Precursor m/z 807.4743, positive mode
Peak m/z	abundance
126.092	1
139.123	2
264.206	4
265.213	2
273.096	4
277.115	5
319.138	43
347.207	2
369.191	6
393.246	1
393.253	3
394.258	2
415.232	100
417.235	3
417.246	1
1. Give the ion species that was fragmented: [2M+Na]+
2. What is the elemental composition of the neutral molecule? C20H32N4O4
3. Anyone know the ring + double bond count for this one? 7
4. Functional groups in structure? amide; carbamate; piperidine
5. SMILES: CCOC(=O)NCC(=O)N1CCCC(Cc2nc(C3CCCCCC3)no2)C1
6. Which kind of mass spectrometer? Bruker timsTOF Pro 2
7. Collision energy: 60 eV
8. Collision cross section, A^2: 283.7
